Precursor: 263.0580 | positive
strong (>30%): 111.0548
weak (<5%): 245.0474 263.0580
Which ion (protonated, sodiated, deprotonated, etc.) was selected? [M+H]+. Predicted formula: C13H11ClN2O2. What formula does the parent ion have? C13H12ClN2O2+. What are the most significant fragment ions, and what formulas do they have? 245.0474 C13H10ClN2O+; 111.0548 C5H7N2O+. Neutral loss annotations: H2O (water) to 245.0474. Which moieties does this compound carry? amide; benzene ring; pyridine; aryl chloride. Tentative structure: Clc1cccc(CC(=O)Nc2c[nH]ccc2=O)c1. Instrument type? Orbitrap ID-X. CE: NCE 20.
